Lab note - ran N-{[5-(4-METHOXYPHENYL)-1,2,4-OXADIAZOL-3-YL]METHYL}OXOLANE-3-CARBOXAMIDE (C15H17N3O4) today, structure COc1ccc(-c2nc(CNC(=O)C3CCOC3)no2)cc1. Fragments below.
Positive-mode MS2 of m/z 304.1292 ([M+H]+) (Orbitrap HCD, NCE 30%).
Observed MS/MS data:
135.044: I = 100
206.092: I = 26
99.044: I = 21
71.049: I = 16
207.077: I = 7
286.119: I = 5
43.054: I = 4
128.070: I = 3
41.038: I = 2
304.130: I = 2
